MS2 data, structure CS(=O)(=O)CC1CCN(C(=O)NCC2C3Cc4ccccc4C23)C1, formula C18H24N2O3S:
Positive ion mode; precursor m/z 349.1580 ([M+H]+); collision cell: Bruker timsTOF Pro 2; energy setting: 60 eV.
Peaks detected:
abundant (30-100%): 128.0625 [C10H8+] | less abundant (5-30%): 67.0555 [C5H7+] 81.0014 [CH5O2S+] 82.0660 [C5H8N+] 84.0814 [C5H10N+] 110.0606 [C6H8NO+] 115.0549 [C9H7+] 127.0549 [C10H7+] 141.0703 [C11H9+] 143.0861 [C11H11+] 164.0745 [C6H14NO2S+] | low abundance (0-5%): 83.0494 [C5H7O+] 84.0582 91.0548 [C7H7+] 92.0499 [C6H6N+]
Collision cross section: 183.6
